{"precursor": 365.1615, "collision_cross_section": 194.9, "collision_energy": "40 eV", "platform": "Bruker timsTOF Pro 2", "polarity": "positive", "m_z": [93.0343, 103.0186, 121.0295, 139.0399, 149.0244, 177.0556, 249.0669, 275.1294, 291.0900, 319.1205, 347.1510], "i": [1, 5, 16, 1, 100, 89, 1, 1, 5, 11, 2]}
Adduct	[M+H]+
Formula	C20H20N4O3
Smiles	CCOC(=O)c1ccc(C(=O)Nc2ccccc2-c2nc(CC)n[nH]2)cc1
